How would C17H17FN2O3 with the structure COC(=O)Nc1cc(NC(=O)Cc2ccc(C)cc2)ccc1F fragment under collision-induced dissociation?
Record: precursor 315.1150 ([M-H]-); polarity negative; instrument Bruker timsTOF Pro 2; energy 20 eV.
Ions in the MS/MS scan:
105.0696 4 [C8H9-] | 105.0726 3 | 131.0508 16 | 151.0316 7 [C7H4FN2O-] | 177.0102 26 [C8H2FN2O2-] | 209.0372 51 [C9H6FN2O3-] | 263.0835 18 | 283.0895 100 [C16H12FN2O2-] | 315.1152 47 [C17H16FN2O3-]
Ion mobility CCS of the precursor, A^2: 182.1
